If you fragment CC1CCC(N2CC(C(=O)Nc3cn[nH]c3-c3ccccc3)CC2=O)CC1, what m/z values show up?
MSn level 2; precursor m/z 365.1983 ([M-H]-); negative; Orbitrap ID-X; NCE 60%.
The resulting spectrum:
strong (>30%): 240.0784 212.0834 184.0521 166.1242 158.0726
medium (5-30%): 206.1199 194.1188 170.0725 128.0505 109.0174 104.0506 96.0095 82.0299 41.9983
